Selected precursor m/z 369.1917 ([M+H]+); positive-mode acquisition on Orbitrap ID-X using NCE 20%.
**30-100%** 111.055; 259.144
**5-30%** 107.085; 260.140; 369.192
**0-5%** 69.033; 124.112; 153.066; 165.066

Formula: C20H24N4O3
Smiles: Cc1cnc(OCC23CCCC2CN(C(=O)c2cc(C4CC4)on2)C3)nc1
